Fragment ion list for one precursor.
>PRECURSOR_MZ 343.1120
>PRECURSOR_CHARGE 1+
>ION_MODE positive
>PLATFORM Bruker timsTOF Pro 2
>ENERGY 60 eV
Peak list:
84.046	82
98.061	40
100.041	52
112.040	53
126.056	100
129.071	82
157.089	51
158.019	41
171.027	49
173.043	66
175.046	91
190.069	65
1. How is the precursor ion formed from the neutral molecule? [M+H]+
2. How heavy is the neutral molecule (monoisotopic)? 342.1038
3. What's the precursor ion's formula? C18H19N2O3S+
4. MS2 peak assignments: 190.069 C11H12NS+, 175.046 C10H9NS+, 173.043 C11H9S+, 126.056 C6H8NO2+, 84.046 C4H6NO+
5. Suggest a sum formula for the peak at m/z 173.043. C11H9S+
6. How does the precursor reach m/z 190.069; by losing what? C7H7NO3
7. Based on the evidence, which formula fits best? C18H18N2O3S
8. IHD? 11
9. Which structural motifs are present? amide; imide; benzene ring; thiophene
10. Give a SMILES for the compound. Cc1ccsc1-c1cccc(NC(=O)CCN2C(=O)CCC2=O)c1
